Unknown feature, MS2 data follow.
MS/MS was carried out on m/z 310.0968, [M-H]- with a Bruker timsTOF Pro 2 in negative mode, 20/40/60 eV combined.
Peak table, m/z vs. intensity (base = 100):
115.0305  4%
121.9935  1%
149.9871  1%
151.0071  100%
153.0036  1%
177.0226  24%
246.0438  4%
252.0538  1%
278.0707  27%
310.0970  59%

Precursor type [M-H]-; M(neutral) = 310.0968 + 1.0073 = 311.1041 Da.
Of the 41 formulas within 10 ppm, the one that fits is C14H18ClN3O3 (+1.3 ppm, RDBE 7).
Fragment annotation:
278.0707 C13H13ClN3O2-, loss of methanol (CH4O)
246.0438 C12H9ClN3O-, loss of C2H8O2
151.0071 C7H4ClN2-, loss of C7H13NO3
115.0305 C7H3N2-, loss of C7H14ClNO3
Assign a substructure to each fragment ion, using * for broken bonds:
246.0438 *CCN(CC*)C(=O)c1n[nH]c2ccc(Cl)cc12
151.0071 *c1n[nH]c2ccc(Cl)cc12
115.0305 *c1ccc2[nH]nc(*)c2c1
Record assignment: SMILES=COCCN(CCOC)C(=O)c1n[nH]c2ccc(Cl)cc12; formula=C14H18ClN3O3
